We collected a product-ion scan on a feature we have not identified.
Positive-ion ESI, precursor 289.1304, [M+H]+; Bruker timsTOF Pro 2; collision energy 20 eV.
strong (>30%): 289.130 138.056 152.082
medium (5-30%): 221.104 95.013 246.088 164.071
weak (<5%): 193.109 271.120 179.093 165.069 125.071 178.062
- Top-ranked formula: C14H16N4O3
- Molecular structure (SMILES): Cn1ccnc(N2CCN(C(=O)c3ccco3)CC2)c1=O
